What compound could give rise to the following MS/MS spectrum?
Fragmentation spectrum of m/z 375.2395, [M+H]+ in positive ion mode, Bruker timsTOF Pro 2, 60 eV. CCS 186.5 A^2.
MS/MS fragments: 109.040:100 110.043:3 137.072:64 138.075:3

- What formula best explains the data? C20H30N4O3
- SMILES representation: CCn1ncc(C(=O)N2CCN(C(=O)C3CC3)C3(CCOCC3)CC2)c1C
- Title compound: 7-cyclopropanecarbonyl-10-(1-ethyl-5-methyl-1H-pyrazole-4-carbonyl)-3-oxa-7,10-diazaspiro[5.6]dodecane
